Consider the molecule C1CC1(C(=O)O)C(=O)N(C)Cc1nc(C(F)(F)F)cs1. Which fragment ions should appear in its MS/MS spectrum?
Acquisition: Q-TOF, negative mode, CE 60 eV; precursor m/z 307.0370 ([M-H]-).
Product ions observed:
tall (> 30 %): 81.9752 [C3NS-]
medium (5–30 %): 131.9725 [C4F2NS-] / 151.9783 [C4HF3NS-] / 179.0085 / 186.9970
short (≤ 5 %): 74.0030 / 88.0007 / 159.0024 / 174.0234 / 192.9877 / 207.0024 / 208.0098
Collision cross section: 175.8
